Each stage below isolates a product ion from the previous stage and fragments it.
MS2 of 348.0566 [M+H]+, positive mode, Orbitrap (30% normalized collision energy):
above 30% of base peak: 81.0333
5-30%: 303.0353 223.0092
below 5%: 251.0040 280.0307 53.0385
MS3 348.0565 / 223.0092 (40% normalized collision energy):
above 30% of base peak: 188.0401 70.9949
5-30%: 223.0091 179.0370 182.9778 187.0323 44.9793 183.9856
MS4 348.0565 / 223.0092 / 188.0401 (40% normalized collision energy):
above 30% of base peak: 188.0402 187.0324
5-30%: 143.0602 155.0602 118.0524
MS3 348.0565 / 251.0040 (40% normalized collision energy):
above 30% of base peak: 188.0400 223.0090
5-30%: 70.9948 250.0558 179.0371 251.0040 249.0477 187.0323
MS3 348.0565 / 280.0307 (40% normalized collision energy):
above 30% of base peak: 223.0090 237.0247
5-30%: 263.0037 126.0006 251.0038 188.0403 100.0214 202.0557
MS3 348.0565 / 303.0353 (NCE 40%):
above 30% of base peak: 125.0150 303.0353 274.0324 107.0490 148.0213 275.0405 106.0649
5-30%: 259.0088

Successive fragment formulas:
C16H15ClN3O2S+, minus C6H7NO2 gives C10H8ClN2S+, minus Cl gives C10H8N2S+
C16H15ClN3O2S+, minus C5H7NO gives C11H8ClN2OS+
C16H15ClN3O2S+, minus C4H4O gives C12H11ClN3OS+
C16H15ClN3O2S+, minus CH3NO gives C15H12ClN2OS+
formula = C16H14ClN3O2S
smiles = O=C(Cc1csc(Nc2cccc(Cl)c2)n1)NCc1ccco1
